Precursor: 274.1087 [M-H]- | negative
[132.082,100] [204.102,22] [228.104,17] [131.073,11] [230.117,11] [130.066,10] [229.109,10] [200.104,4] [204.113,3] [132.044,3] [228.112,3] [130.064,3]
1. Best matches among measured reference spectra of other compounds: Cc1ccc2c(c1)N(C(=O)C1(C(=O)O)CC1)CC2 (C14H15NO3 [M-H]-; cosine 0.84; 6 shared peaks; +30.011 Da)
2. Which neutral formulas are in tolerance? C15H17NO4 (+0.8 ppm), C9H18N5O3P (+4.5 ppm), C16H18FNS (+5.7 ppm); 18 CHNOPSFCl formulas within 10 ppm
3. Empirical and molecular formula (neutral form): C15H17NO4
4. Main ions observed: 230.117 C14H16NO2-, 229.109 C14H15NO2-, 204.102 C12H14NO2-, 132.082 C9H10N-, 130.066 C9H8N-
5. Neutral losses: CO2 (carbon dioxide) to 230.117
6. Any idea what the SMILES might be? O=C(Nc1ccc(C2CC2C(=O)O)cc1)C1CCOC1
7. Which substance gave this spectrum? rac-(1R,2R)-2-[4-(oxolane-3-amido)phenyl]cyclopropane-1-carboxylic acid
8. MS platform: Bruker timsTOF Pro 2
9. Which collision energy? 40 eV
10. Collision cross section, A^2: 181.5
